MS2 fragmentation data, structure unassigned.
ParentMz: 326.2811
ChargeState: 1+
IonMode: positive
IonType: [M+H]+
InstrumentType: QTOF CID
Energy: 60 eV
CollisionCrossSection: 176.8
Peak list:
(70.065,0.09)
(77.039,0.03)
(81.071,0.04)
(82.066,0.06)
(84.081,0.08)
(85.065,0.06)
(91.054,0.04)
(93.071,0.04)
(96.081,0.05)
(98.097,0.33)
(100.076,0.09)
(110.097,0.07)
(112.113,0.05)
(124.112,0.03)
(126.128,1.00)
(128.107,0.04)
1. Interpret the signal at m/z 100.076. C5H10NO+
2. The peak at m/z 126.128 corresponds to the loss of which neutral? C10H20N2O2
3. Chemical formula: C18H35N3O2
4. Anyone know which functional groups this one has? alcohol; secondary amine; tertiary amine; piperidine; morpholine
5. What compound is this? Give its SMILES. CC(NCC1(CO)COCC2(CCC2)N1C)C1CCN(C)CC1
6. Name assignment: [5-methyl-6-({[1-(1-methylpiperidin-4-yl)ethyl]amino}methyl)-8-oxa-5-azaspiro[3.5]nonan-6-yl]methanol
